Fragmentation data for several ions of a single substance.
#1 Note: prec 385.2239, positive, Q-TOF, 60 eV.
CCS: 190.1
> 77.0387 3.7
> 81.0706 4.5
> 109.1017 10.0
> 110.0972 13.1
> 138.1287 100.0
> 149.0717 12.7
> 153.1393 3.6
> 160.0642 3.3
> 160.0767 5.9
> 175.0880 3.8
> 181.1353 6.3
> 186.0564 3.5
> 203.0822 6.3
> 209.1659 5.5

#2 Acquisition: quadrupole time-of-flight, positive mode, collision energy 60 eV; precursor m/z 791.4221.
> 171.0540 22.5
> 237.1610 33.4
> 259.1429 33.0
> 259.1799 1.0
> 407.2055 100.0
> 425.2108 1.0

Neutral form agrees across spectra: 384.2166 from 385.2239 as [M+H]+; 384.2164 from 791.4221 as [2M+Na]+.
1. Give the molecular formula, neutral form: C21H28N4O3
2. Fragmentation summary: from the [M+H]+ precursor, 181.1353 C10H17N2O+, 149.0717 C8H9N2O+, 138.1287 C9H16N+, 110.0972 C7H12N+, 109.1017 C8H13+
3. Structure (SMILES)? n1c(-c2ccc(OC)cc2)noc1CCC(=O)N1CCC2(CCNCC2)CC1
